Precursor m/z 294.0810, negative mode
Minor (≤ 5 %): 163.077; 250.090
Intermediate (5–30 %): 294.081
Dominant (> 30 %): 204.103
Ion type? [M-H]-. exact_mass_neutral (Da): 295.0878. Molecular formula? C14H17NO4S. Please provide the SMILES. C1SCCC1(NC(=O)c1cccc(COC)c1)C(=O)O. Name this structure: 3-[3-(methoxymethyl)benzamido]thiolane-3-carboxylic acid. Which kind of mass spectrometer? Bruker timsTOF Pro 2. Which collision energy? 20 eV. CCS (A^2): 174.8.
